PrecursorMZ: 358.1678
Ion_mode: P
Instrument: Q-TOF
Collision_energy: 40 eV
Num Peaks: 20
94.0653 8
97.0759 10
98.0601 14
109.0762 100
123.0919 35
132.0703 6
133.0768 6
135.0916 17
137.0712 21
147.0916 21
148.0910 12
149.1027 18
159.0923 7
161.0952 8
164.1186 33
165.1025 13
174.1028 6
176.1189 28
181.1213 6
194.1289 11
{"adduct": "[M+H]+", "formula": "C18H20FN5O2", "smiles": "Cc1nn(C)cc1C1OCCC1NCc1nc(-c2ccc(F)cc2)no1"}
